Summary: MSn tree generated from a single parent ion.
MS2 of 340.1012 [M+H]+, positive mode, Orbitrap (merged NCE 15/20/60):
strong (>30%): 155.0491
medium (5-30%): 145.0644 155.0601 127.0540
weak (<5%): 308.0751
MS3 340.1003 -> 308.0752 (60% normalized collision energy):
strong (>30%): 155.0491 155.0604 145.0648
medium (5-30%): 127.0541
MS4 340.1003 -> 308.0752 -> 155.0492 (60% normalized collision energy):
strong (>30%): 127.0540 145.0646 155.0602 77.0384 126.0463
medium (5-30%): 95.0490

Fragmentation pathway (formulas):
C19H18NO3S+ -(CH4O)-> C18H14NO2S+ -(C7H7NOS)-> C11H7O+
What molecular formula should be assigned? C19H17NO3S. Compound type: Naphthalenecarboxylic acids and derivatives. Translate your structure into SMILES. CCc1cc(C(=O)OC)c(NC(=O)c2cccc3ccccc23)s1.
